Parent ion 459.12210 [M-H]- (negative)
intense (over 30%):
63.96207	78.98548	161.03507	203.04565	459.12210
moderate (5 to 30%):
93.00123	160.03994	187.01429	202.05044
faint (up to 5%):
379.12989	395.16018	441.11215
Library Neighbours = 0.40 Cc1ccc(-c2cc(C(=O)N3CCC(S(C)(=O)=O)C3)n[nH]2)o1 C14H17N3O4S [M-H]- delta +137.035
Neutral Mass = 460.1304
Formula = C22H24N2O7S
Class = Isoindolines
Smiles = c1cc(OC)c(OCC)cc1C(CS(C)(=O)=O)N1C(=O)c2cccc(NC(C)=O)c2C1=O
Name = Apremilast
Instrument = Orbitrap ID-X
Collision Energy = NCE 20/30/60 merged
